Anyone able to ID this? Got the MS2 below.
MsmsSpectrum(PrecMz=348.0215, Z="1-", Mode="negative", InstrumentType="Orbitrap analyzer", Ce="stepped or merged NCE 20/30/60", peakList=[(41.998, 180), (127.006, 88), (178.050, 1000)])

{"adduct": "[M-H]-", "formula": "C15H12ClN3O3S", "smiles": "O=C(NC(=S)Nc1ccc(Cl)cn1)c1ccc2c(c1)OCCO2"}
